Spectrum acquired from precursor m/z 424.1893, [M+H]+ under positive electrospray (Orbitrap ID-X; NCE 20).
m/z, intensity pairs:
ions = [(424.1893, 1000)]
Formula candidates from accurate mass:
C17H33ClF3NO3S (-0.4 ppm), C23H26ClN5O (-1.3 ppm), C18H26ClF4N5 (+1.7 ppm), C14H28F3N3O8 (-2.0 ppm), C16H32ClF2NO7 (-3.6 ppm); 67 CHNOPSFCl formulas within 5 ppm
Formula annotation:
C23H26ClN5O
